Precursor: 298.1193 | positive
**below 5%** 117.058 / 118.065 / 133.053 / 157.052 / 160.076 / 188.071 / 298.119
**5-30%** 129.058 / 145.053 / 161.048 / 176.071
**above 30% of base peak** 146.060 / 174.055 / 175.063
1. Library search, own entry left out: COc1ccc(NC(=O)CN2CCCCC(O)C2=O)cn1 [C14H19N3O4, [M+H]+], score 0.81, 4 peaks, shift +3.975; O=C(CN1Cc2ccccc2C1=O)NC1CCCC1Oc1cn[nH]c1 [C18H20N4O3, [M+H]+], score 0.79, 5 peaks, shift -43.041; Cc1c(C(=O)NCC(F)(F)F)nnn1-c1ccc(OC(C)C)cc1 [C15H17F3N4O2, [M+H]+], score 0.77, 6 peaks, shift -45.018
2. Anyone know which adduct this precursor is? [M+H]+
3. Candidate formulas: C11H18F3N3OS (-0.8 ppm), C16H15N3O3 (+2.3 ppm), C8H16F5N3O3 (+2.8 ppm), C8H20ClN7OS (-6.2 ppm), C11H24ClN3S2 (+6.8 ppm); 32 CHNOPSFCl formulas within 10 ppm
4. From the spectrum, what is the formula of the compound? C16H15N3O3
5. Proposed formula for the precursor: C16H16N3O3+
6. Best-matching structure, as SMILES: c1c(OCc2noc(C3CC3)n2)c(OC)cc2ccncc12
7. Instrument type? Bruker timsTOF Pro 2
8. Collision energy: 40 eV
9. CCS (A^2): 174.6
